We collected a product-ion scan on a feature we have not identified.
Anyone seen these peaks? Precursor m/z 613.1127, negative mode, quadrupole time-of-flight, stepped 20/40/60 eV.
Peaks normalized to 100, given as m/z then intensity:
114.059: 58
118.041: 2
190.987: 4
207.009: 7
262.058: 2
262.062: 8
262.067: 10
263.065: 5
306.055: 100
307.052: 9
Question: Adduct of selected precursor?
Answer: [2M-H]-
Question: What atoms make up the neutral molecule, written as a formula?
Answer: C15H14ClNO4
Question: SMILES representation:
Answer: CC1(C(=O)O)CN(C(=O)Cc2coc3cc(Cl)ccc23)C1
